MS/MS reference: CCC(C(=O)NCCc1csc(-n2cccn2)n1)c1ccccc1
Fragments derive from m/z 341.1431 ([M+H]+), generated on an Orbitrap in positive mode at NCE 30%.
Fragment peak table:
178.0432 100 C8H8N3S+
119.0853 49 C9H11+
195.0697 36 C8H11N4S+
166.0432 27 C7H8N3S+
91.0540 23 C7H7+
341.1425 7 C18H21N4OS+
164.1070 3 C10H14NO+
